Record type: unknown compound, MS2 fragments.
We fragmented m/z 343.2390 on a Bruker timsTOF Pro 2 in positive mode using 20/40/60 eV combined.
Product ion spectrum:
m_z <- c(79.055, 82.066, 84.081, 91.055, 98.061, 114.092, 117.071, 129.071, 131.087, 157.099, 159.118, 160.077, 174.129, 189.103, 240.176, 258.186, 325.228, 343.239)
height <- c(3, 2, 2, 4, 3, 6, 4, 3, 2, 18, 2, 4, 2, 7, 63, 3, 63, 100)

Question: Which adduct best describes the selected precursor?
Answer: [M+H]+
Question: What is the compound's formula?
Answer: C21H30N2O2
Question: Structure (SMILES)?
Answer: O=C1CCCN1C1CCCN(CC2(O)C3C4CC5C6CC(C53)C2C64)C1
